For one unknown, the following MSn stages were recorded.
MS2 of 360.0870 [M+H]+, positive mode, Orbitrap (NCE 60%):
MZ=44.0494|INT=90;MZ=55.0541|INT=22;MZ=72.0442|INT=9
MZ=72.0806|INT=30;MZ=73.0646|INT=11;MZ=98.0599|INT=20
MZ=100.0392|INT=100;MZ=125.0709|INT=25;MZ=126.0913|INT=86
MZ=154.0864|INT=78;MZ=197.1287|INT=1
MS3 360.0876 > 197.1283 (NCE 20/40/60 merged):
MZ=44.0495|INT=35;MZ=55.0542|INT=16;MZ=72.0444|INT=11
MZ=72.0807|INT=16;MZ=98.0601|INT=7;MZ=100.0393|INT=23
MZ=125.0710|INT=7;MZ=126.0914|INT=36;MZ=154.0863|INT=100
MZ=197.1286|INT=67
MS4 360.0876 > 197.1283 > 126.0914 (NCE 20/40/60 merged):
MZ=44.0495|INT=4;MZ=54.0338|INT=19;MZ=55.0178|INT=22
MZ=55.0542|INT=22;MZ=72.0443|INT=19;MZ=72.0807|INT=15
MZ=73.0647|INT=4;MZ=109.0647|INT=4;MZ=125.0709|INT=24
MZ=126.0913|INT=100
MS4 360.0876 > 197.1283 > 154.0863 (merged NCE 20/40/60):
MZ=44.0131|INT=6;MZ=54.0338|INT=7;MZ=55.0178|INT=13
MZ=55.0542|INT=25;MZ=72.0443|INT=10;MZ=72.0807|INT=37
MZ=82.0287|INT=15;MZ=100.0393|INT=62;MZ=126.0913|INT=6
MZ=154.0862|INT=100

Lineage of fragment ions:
C15H20Cl2N3O3+ -(C5H3Cl2NO)-> C10H17N2O2+ -(C3H5NO)-> C7H12NO+
C15H20Cl2N3O3+ -(C5H3Cl2NO)-> C10H17N2O2+ -(C2H5N)-> C8H12NO2+
formula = C15H19Cl2N3O3
smiles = CN1CC(C(=O)NC(C)(C)COc2ncc(Cl)cc2Cl)CC1=O
